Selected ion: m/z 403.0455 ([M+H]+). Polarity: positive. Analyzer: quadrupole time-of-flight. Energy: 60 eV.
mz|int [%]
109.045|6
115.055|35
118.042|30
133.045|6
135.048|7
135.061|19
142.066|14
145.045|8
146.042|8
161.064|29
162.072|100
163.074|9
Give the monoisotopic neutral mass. 402.0379
Which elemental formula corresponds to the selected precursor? C19H17BrFN2O2+
Annotate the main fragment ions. 162.072 C10H9FN+, 118.042 C8H6O+, 115.055 C9H7+
State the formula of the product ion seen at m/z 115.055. C9H7+
Predicted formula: C19H16BrFN2O2
How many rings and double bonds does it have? 12
Resolved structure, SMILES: O=C(NCCc1c[nH]c2ccc(F)cc12)C1COc2ccc(Br)cc21
Which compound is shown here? 5-bromo-N-[2-(5-fluoro-1H-indol-3-yl)ethyl]-2,3-dihydro-1-benzofuran-3-carboxamide
